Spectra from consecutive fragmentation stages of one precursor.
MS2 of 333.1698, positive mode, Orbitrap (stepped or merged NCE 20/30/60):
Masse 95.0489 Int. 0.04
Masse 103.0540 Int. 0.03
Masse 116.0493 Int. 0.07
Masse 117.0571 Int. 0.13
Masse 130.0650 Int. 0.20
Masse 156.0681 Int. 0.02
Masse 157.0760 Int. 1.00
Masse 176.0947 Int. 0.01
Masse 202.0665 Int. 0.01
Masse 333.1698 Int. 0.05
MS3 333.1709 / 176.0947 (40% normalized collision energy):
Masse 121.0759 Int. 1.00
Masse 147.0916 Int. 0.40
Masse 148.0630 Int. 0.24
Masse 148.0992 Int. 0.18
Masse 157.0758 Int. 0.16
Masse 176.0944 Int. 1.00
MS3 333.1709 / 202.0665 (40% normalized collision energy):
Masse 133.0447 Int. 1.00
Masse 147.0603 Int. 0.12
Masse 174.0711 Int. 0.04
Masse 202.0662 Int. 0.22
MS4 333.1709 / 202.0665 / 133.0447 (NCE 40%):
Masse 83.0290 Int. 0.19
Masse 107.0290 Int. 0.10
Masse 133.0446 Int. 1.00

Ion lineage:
C20H21N4O+, minus C10H9N2 gives C10H12N2O+
So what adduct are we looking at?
[M+H]+
Best-fit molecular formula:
C20H20N4O
Annotation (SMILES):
O=C1CCCc2cc(NCc3ccn(-c4ccccc4)n3)ccc2N1
